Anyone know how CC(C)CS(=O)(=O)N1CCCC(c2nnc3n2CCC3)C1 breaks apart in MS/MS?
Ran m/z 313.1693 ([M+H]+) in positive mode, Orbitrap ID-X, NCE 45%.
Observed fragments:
strong (>30%): 110.071 [C5H8N3+] 136.087 [C7H10N3+] 158.075 160.087 [C9H10N3+] 164.118 [C9H14N3+] 191.129 [C10H15N4+] 193.145 [C10H17N4+] 313.170
